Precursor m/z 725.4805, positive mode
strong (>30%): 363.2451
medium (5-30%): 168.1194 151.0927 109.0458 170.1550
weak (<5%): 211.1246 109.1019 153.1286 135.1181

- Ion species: [2M+H]+
- Neutral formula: C21H31FN2O2
- Unsaturation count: 7
- Substructures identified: urea; benzene ring; aryl fluoride
- Canonical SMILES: CC(C)(CNC(=O)NC1CCC2(CCOCC2)CC1)c1cccc(F)c1
- MS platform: Bruker timsTOF Pro 2
- Energy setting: 60 eV
- Collision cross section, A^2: 283.5
